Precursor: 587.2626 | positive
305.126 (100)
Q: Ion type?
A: [2M+Na]+
Q: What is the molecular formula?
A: C17H18N2O2
Q: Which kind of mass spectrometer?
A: Bruker timsTOF Pro 2
Q: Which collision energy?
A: 20 eV
Q: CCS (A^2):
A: 248.3
